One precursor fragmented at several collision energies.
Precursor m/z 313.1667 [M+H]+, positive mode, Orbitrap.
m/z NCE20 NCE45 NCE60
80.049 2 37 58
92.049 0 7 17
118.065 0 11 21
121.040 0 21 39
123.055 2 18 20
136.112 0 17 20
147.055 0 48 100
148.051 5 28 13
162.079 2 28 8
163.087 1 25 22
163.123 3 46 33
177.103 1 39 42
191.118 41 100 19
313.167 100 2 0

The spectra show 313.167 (C17H21N4O2+) as the strongest signal at low energy, with 147.055 (C8H7N2O+) taking its place at high energy.
Annotate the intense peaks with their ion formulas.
191.118 C11H15N2O+; 177.103 C10H13N2O+; 163.123 C10H15N2+; 163.087 C9H11N2O+; 162.079 C9H10N2O+; 148.051 C7H6N3O+; 147.055 C8H7N2O+; 136.112 C9H14N+
Suggest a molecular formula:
C17H20N4O2
Which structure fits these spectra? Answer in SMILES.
CCN(CC)c1ccc(C=NNC(=O)c2ccncc2)c(O)c1
